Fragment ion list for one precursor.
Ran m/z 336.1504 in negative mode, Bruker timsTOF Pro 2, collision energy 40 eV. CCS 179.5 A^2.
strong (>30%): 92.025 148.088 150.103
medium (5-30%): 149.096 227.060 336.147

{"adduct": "[M-H]-", "formula": "C15H23N5O2S", "groups": "aniline nitrogen, sulfonamide, pyrazole, pyrimidine", "smiles": "n1ccc(CCCC)nc1NS(=O)(=O)c1c(C)nn(CC)c1C"}
